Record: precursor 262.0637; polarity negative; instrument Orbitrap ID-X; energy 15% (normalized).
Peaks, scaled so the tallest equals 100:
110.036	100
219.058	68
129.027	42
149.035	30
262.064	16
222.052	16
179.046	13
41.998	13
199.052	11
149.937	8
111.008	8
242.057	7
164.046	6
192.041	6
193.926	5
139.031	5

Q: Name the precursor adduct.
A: [M-H]-
Q: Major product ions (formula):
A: 222.052 C9H8N3O4-; 219.058 C8H9F2N2O3-; 199.052 C8H8FN2O3-; 179.046 C8H7N2O3-; 149.035 C7H5N2O2-; 129.027 C5H3F2N2-; 110.036 C4H4N3O-; 41.998 CNO-
Q: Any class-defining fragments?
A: 41.998 = cyanate
Q: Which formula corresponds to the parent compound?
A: C9H11F2N3O4
Q: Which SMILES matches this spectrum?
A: OC1C(CO)OC(n2ccc(N)nc2=O)C1(F)F
Q: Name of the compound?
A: gemcitabine
